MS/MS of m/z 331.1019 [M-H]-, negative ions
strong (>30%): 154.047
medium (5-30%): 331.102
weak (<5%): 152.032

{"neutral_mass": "332.1085", "candidate_formulas": "C16H14F2N4O2 (+2.1 ppm), C13H24ClF2O3P (-8.4 ppm), C22H12N4 (+9.0 ppm); 73 CHNOPSFCl formulas within 10 ppm", "formula": "C16H14F2N4O2", "smiles": "CCc1ncc(NC(=O)C(=O)N2CCc3c(F)cc(F)cc32)cn1", "instrument": "Bruker timsTOF Pro 2", "collision_energy": "20 eV", "ccs": "178.7"}
